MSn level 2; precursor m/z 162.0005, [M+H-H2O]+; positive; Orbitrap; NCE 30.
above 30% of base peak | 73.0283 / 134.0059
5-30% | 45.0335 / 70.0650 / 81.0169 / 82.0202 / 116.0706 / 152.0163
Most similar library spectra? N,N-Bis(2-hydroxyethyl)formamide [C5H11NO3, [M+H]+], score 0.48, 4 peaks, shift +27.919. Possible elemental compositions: C8H5NO2S (-1.7 ppm), C5H3F2NO4 (+4.3 ppm). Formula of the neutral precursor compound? C8H5NO2S. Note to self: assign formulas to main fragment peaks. 134.0059 C7H4NS+. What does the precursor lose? CO (carbon monoxide) to 134.0059. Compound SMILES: O=C(O)c1csc2cccnc12.
